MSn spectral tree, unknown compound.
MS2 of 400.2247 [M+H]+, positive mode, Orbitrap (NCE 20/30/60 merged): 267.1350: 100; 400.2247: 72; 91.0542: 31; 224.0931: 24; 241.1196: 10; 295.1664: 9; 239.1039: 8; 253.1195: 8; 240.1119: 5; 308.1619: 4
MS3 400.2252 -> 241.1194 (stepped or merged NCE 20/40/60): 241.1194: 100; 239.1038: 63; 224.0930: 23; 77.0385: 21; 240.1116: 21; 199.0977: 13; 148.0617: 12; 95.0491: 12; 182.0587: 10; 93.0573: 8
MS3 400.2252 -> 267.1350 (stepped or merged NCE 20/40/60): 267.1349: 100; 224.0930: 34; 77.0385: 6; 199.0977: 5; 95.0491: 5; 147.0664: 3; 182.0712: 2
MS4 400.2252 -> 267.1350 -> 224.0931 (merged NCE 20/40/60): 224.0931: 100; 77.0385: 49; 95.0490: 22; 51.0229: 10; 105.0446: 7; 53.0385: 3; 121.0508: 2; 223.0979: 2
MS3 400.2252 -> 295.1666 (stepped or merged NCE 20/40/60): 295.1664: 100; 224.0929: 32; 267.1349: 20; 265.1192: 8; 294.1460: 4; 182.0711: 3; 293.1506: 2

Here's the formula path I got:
C23H26N7+ -(C11H13N)-> C12H13N6+
C23H26N7+ -(C9H11N)-> C14H15N6+ -(C2H5N)-> C12H10N5+
C23H26N7+ -(C7H7N)-> C16H19N6+
Formula	C23H25N7
Smiles	Cn1ncc2c(Nc3ccccc3)nc(N3CCN(Cc4ccccc4)CC3)nc21
